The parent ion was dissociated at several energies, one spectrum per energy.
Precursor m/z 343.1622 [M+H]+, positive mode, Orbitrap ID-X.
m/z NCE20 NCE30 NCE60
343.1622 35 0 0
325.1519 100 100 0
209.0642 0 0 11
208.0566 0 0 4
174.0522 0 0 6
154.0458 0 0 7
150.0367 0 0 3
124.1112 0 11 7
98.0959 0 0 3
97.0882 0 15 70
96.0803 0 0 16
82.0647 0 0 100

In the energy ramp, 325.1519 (C17H20F3N2O+) starts as the base peak and 82.0647 (C5H8N+) ends as it.
Peak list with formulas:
325.1519 C17H20F3N2O+, 209.0642 C11H9F2NO+, 97.0882 C6H11N+, 96.0803 C6H10N+, 82.0647 C5H8N+
Assigned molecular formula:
C17H21F3N2O2
Structure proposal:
C1CN(c2ccccc2C(F)(F)F)C(=O)C1N1CCCC(C)(O)C1
Best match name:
3-(3-hydroxy-3-methylpiperidin-1-yl)-1-[2-(trifluoromethyl)phenyl]pyrrolidin-2-one
